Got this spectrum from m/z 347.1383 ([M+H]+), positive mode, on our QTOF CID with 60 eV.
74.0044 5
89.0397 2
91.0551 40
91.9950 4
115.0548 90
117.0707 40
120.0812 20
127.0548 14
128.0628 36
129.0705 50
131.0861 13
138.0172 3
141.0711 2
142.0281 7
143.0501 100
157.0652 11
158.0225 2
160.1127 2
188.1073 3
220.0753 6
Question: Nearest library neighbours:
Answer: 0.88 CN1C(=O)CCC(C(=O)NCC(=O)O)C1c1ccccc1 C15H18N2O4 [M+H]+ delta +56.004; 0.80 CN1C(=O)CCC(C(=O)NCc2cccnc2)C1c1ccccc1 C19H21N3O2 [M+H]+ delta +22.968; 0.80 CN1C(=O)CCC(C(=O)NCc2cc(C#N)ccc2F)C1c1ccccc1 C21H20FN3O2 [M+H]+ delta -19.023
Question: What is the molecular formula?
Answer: C16H18F4N2O2
Question: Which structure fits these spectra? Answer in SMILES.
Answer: CN1C(=O)CCC(C(=O)NCC(F)(F)C(F)F)C1c1ccccc1
Question: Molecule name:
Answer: 1-methyl-6-oxo-2-phenyl-N-(2,2,3,3-tetrafluoropropyl)piperidine-3-carboxamide
